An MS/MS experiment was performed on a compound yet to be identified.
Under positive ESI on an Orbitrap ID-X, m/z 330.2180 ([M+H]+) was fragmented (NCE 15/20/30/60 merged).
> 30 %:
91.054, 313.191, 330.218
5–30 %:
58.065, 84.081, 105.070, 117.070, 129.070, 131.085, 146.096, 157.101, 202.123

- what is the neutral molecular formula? C19H27N3O2
- Propose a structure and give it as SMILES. NC(=O)N1CCCC(C(=O)N2CCCC(c3ccccc3)CC2)C1
